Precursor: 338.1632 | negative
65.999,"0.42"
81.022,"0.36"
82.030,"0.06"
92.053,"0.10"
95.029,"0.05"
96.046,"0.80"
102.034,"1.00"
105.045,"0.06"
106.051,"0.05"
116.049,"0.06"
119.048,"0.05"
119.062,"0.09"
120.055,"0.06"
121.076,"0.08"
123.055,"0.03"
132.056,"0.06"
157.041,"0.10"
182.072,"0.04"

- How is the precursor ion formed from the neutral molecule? [M-H]-
- Possible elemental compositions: C13H24F3N5S (+0.1 ppm), C18H21N5O2 (+2.8 ppm), C13H21F4N5O (+6.6 ppm), C15H25N5O2S (-7.1 ppm), C11H26N5O5P (+9.8 ppm); 32 CHNOPSFCl formulas within 10 ppm
- Predicted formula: C18H21N5O2
- What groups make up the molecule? nitrile; urea; benzene ring; morpholine; pyrazole
- Canonical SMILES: C1COC(C)(c2cnn(C)c2)CN1C(=O)NCc1cccc(C#N)c1
- MS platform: Bruker timsTOF Pro 2
- Which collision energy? 60 eV
- CCS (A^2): 183.4
